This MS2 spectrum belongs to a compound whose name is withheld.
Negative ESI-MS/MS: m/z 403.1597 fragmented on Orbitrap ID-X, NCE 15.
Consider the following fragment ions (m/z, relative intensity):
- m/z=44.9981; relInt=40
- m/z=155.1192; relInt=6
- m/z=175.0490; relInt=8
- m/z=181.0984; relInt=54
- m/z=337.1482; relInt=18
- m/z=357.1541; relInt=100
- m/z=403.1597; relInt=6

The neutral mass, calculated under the [M+HCOO]- assumption, is 403.1597 - 44.9982 = 358.1615 Da.
Formula: C16H21F3N4O2, -0.5 ppm, RDBE 7 (one of 35 candidates at 5 ppm).
Formulas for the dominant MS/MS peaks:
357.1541 C16H20F3N4O2-, loss of formic acid from the adduct (CH2O2)
337.1482 C16H19F2N4O2-, loss of CH3FO2
181.0984 C9H13N2O2-, loss of C8H9F3N2O2
175.0490 C7H6F3N2-, loss of C10H16N2O4
155.1192 C8H15N2O-, loss of C9H7F3N2O3
Conclusion: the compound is CCNC(=O)C1(CNC(=O)NCc2cnccc2C(F)(F)F)CCC1, formula C16H21F3N4O2.
